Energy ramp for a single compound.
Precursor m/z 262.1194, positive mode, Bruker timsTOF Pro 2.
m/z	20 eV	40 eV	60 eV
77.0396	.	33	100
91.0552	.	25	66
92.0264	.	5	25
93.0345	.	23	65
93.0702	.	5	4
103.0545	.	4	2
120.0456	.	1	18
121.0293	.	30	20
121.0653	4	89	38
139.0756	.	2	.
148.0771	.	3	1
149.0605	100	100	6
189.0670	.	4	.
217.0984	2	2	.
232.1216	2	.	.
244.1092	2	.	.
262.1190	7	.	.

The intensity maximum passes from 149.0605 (C9H9O2+) at low energy to 77.0396 (C6H5+) at high energy.
- The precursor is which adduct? [M+H]+
- Major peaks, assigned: 149.0605 C9H9O2+; 121.0653 C8H9O+; 121.0293 C7H5O2+; 120.0456 C7H6NO+; 93.0345 C6H5O+; 92.0264 C4H2N3+; 91.0552 C7H7+; 77.0396 C6H5+
- Give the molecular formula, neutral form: C13H15N3O3
- Putative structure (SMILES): CCOc1cccc(C(=O)Nc2nonc2CC)c1
